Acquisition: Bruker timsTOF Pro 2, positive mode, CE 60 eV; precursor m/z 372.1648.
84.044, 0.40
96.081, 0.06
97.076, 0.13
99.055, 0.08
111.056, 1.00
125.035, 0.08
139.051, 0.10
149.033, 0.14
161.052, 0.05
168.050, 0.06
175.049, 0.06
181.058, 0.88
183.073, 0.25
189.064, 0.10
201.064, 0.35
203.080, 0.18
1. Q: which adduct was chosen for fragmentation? [M+H]+
2. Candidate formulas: C13H30ClN5OS2 (-1.4 ppm), C16H20F3N5O2 (+1.7 ppm), C12H22N9O3P (-2.2 ppm); 70 CHNOPSFCl formulas within 10 ppm
3. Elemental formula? C16H20F3N5O2
4. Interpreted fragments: 203.080 C9H10F3N2+; 201.064 C9H8F3N2+; 183.073 C9H9F2N2+; 111.056 C5H7N2O+; 84.044 C4H6NO+
5. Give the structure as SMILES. Cc1cc(NC(=O)CN(C)CC2CCc3nc(C(F)(F)F)cn3C2)no1
